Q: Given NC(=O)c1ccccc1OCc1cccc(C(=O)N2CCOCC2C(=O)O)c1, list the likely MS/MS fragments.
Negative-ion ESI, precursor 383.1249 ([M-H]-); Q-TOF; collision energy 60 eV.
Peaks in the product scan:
large [30-100%]: 118.0296 [C7H4NO-] / 136.0406 [C7H6NO2-]. medium [5-30%]: 90.0479 [C7H6-] / 93.0349 [C6H5O-] / 134.0371 [C8H6O2-] / 183.0808 [C13H11O-]. small [0-5%]: 91.0193 [C6H3O-] / 105.0586 [C7H7N-].
CCS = 184.6
